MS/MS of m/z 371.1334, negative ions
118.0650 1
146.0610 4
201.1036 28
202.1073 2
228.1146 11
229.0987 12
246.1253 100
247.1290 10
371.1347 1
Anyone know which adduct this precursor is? [M-H]-. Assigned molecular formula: C16H19F3N4O3. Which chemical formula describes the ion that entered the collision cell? C16H18F3N4O3-. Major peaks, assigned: 246.1253 C13H16N3O2-; 229.0987 C13H13N2O2-; 201.1036 C12H13N2O-. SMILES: Cc1ccc(C(=O)NC2CC2)cc1NCC(=O)NC(=O)NCC(F)(F)F. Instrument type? Bruker timsTOF Pro 2. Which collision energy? 20/40/60 eV combined. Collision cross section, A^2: 185.2.
